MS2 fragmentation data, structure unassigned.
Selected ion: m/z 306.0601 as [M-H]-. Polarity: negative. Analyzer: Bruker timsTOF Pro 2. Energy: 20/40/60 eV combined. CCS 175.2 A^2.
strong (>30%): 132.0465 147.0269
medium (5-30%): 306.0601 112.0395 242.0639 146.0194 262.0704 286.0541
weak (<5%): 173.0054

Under [M-H]-, neutral M equals 306.0601 + 1.0073 = 307.0674 Da.
Elemental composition C15H14FNO3S (-1.5 ppm, RDBE 9), picked from 60 formulas within 10 ppm.
Formulas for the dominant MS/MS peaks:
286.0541 C15H12NO3S-, loss of hydrogen fluoride (FH)
262.0704 C14H13FNOS-, loss of carbon dioxide (CO2)
242.0639 C14H12NOS-, loss of CHFO2
147.0269 C9H7S-, loss of C6H6FNO3
146.0194 C9H6S-, loss of C6H7FNO3
132.0465 C5H7FNO2-, loss of C10H6OS
112.0395 C5H6NO2-, loss of C10H7FOS
Name: 1-[2-(1-benzothiophen-3-yl)acetyl]-3-fluoropyrrolidine-3-carboxylic acid; Formula: C15H14FNO3S; SMILES: O=C(Cc1csc2ccccc12)N1CCC(F)(C(=O)O)C1
